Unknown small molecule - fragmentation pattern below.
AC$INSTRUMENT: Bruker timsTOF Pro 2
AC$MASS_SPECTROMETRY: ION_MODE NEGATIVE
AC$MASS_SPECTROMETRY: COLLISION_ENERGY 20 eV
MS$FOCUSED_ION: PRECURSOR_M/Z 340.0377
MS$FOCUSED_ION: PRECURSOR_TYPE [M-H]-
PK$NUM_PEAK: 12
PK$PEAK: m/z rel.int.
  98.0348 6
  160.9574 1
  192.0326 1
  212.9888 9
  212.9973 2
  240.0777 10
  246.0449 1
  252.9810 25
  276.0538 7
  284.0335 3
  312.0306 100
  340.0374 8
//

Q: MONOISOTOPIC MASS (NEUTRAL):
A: 341.0446
Q: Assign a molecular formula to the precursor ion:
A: C13H12Cl2N5O2-
Q: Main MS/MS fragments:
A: 212.9888 C10H7Cl2O-
Q: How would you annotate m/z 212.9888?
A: C10H7Cl2O-
Q: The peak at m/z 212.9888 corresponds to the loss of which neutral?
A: C3H5N5O
Q: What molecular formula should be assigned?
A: C13H13Cl2N5O2
Q: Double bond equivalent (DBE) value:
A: 9
Q: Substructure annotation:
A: amide; benzene ring; aryl chloride
Q: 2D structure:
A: O=C(Cn1cnnn1)NC1CCCOc2c1ccc(Cl)c2Cl
Q: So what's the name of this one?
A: N-(8,9-dichloro-2,3,4,5-tetrahydro-1-benzoxepin-5-yl)-2-(1H-1,2,3,4-tetrazol-1-yl)acetamide
